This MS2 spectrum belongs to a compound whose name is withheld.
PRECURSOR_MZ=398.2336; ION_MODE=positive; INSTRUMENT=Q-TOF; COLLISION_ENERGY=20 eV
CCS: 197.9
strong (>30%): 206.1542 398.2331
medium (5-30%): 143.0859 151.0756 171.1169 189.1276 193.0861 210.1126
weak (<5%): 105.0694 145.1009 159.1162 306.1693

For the [M+H]+ case the neutral comes to 398.2336 - 1.0073 = 397.2263 Da.
Mass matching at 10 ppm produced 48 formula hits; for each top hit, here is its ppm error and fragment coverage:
C21H32FNO5 -0.3 ppm, 96%
C24H31NO4 +2.6 ppm, 96%
C18H32N5O3P +5.2 ppm, 98%
C21H35NO4S -5.9 ppm, 96%
C17H28FN7O3 +6.4 ppm, 99%
Candidate C24H31NO4 preferred (+2.6 ppm, RDBE 10); candidates such as C17H28FN7O3 achieve the same coverage only with more heteroatom kinds.
Observed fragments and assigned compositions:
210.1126 C11H16NO3+, loss of C13H16O
206.1542 C13H20NO+, loss of C11H12O3
193.0861 C11H13O3+, loss of C13H19NO
189.1276 C13H17O+, loss of C11H15NO3
171.1169 C13H15+, loss of C11H17NO4
151.0756 C9H11O2+, loss of C15H21NO2
145.1009 C11H13+, loss of C13H19NO4
143.0859 C11H11+, loss of C13H21NO4
Rough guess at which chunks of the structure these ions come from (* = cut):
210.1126 *NC(=O)CCc1ccc(OC)c(OC)c1
206.1542 *NCC1(c2ccc(C)cc2)CCOCC1
193.0861 *C(=O)CCc1ccc(OC)c(OC)c1
189.1276 *CC1(c2ccc(C)cc2)CCOCC1
Annotated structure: 3-(3,4-dimethoxyphenyl)-N-{[4-(4-methylphenyl)oxan-4-yl]methyl}propanamide (C24H31NO4), COc1ccc(CCC(=O)NCC2(c3ccc(C)cc3)CCOCC2)cc1OC
